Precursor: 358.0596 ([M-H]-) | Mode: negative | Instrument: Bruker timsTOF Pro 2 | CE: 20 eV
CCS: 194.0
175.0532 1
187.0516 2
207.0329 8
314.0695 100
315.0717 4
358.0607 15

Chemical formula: C17H14ClN3O4
Which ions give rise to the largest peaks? 314.0695 C16H13ClN3O2-; 207.0329 C10H8ClN2O-
Structure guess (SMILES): O=C(NC1CCN(c2ccccc2Cl)C1=O)c1ccc(C(=O)O)nc1
Compound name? 5-{[1-(2-chlorophenyl)-2-oxopyrrolidin-3-yl]carbamoyl}pyridine-2-carboxylic acid
